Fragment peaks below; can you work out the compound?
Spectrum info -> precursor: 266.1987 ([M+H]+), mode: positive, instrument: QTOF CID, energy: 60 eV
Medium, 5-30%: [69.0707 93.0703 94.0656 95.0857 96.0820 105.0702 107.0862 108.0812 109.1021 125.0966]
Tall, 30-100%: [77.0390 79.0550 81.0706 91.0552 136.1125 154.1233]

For [M+H]+ the neutral molecule weighs 266.1987 - 1.0073 = 265.1914.
Entry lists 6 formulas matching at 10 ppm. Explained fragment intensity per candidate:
C10H24FN5O2 +0.1 ppm, 4%
C11H28N3O2P -1.8 ppm, 4%
C13H23N5O +4.4 ppm, 100%
C10H27N5OS -8.3 ppm, 4%
C12H27NO5 +9.4 ppm, 0%
Top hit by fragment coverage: C13H23N5O [+4.4 ppm, RDBE 5]
Which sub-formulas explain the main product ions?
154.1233 C9H16NO+, loss of C4H8N4
136.1125 C9H14N+, loss of C4H10N4O
91.0552 C7H7+, loss of C6H17N5O
81.0706 C6H9+, loss of C7H15N5O
79.0550 C6H7+, loss of C7H17N5O
Q: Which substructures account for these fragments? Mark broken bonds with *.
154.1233 *CN1CCC(O)C12CCCC2
136.1125 *CN1CCC(*)C12CCCC2
Formula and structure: C13H23N5O; CC(C)n1nnnc1CN1CCC(O)C12CCCC2
